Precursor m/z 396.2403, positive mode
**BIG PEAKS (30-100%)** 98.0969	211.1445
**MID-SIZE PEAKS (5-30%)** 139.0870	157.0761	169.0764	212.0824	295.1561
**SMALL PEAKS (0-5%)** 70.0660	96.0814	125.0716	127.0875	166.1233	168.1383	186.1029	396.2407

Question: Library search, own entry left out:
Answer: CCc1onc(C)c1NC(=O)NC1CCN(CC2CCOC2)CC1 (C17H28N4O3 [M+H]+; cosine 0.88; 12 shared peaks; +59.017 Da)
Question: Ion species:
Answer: [M+H]+
Question: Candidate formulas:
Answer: C22H29N5O2 (+2.3 ppm), C18H35ClFN3O3 (-5.2 ppm), C15H34FN7S2 (+7.4 ppm); 37 CHNOPSFCl formulas within 10 ppm
Question: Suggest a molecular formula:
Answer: C22H29N5O2
Question: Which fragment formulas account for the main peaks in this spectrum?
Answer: 212.0824 C12H10N3O+, 211.1445 C11H19N2O2+, 98.0969 C6H12N+
Question: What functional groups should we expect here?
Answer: tertiary amine, urea, benzene ring, piperidine, pyrazole
Question: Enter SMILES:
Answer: O=C(NC1CCN(CC2CCOC2)CC1)N1Cc2cnn(-c3ccccc3)c2C1
Question: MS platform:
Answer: Bruker timsTOF Pro 2
Question: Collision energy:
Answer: 40 eV
Question: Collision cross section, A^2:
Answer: 205.4
